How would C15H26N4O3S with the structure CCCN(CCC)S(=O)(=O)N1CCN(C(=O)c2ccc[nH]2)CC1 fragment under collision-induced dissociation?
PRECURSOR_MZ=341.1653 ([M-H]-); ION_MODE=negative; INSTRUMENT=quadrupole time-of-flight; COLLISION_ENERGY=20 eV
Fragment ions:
341.166 100
176.083 83
248.144 49
240.045 30
133.041 29
179.086 20
135.057 10
160.088 9
147.056 8
64.971 2
